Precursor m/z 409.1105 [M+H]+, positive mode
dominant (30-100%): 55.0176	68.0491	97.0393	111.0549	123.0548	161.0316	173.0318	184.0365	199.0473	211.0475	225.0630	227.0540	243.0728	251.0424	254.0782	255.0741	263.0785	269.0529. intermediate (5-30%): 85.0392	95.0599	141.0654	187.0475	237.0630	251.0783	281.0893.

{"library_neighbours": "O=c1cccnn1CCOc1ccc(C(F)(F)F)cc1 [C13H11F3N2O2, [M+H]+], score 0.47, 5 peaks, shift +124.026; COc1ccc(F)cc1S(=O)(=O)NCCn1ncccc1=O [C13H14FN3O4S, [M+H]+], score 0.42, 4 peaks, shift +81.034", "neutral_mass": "408.1045", "formula": "C18H15F3N4O4", "fragments": "269.0529 C12H8F3N2O2+; 173.0318 C7H4F3N2+; 161.0316 C6H4F3N2+; 123.0548 C6H7N2O+; 97.0393 C4H5N2O+", "name": "Contezolid", "smiles": "O=C1C=CN(c2c(F)cc(N3CC(CNc4ccon4)OC3=O)c(F)c2F)CC1", "instrument": "Orbitrap ID-X", "collision_energy": "60% (normalized)"}
